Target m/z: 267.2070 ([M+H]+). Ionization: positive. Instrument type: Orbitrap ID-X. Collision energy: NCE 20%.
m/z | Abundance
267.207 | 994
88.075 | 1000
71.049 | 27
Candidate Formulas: C15H26N2O2 (+1.1 ppm), C8H26N8S (-1.5 ppm), C12H27FN2O3 (-3.2 ppm), C10H27ClN6 (+4.3 ppm)
Formula: C15H26N2O2
Rdbe: 4
Smiles: O=C(NC1CCOC1)NC1CCC2CCCCC2C1
